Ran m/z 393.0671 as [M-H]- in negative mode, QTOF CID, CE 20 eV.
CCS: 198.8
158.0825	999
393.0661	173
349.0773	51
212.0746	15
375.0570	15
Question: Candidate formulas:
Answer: C19H12ClFN6O (-0.4 ppm), C19H20ClFN2S2 (+0.8 ppm), C18H19ClN2O4S (-2.6 ppm); 212 CHNOPSFCl formulas within 10 ppm
Question: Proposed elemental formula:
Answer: C18H19ClN2O4S
Question: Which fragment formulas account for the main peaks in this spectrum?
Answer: 349.0773 C17H18ClN2O2S-, 158.0825 C7H12NO3-
Question: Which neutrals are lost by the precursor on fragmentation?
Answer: CO2 (carbon dioxide) to 349.0773
Question: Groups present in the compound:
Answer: carboxylic acid, amide, benzene ring, thiazole, aryl chloride
Question: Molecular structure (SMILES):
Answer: O=C(O)CN(C(=O)Cc1csc(-c2ccccc2Cl)n1)C1CCOCC1
